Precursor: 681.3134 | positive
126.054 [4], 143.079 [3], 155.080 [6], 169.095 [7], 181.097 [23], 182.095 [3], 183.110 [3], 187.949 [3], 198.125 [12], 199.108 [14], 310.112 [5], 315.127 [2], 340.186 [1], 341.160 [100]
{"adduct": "[2M+H]+", "formula": "C18H20N4O3", "fragments": "341.160 C18H21N4O3+; 198.125 C9H16N3O2+; 181.097 C9H13N2O2+", "smiles": "c1c(C#N)cccc1CC(=O)N1CC(N2CC(C(=O)NC)CC2=O)C1", "name": "1-{1-[2-(3-cyanophenyl)acetyl]azetidin-3-yl}-N-methyl-5-oxopyrrolidine-3-carboxamide", "instrument": "Bruker timsTOF Pro 2", "collision_energy": "40 eV", "ccs": "246.0"}
